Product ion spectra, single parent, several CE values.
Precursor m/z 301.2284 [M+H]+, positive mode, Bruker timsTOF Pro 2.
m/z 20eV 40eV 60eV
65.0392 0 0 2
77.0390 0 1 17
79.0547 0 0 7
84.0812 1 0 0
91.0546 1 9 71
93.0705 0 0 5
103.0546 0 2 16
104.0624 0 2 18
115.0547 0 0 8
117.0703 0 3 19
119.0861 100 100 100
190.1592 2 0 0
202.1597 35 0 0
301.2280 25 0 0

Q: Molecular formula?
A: C19H28N2O
Q: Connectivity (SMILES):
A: C1(CNC(=O)C2(NCc3cccc(C)c3C)CCCC2)CC1
